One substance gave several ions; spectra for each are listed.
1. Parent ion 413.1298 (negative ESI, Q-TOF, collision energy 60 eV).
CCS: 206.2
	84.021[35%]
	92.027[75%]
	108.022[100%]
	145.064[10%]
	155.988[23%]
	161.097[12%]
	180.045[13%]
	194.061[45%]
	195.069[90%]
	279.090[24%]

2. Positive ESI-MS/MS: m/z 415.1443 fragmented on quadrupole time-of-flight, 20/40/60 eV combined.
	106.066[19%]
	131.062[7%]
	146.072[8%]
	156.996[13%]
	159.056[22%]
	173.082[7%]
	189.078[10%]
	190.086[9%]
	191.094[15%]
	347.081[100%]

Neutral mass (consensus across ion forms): 414.1371 from 413.1298 as [M-H]-, 414.1370 from 415.1443 as [M+H]+
1. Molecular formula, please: C20H22N4O4S
2. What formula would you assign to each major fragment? from the [M+H]+ precursor, 347.081 C15H15N4O4S+, 191.094 C9H11N4O+, 159.056 C9H7N2O+, 156.996 C6H5O3S+, 106.066 C7H8N+
3. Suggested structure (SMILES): Cc1c(NS(=O)(=O)c2ccc(OC3CCCC3)cc2)cccc1-n1cn[nH]c1=O
